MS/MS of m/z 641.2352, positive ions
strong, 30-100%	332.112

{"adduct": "[2M+Na]+", "formula": "C16H15N5O2", "fragments": "332.112 C16H15N5NaO2+", "instrument": "Bruker timsTOF Pro 2", "collision_energy": "20 eV", "ccs": "236.0"}
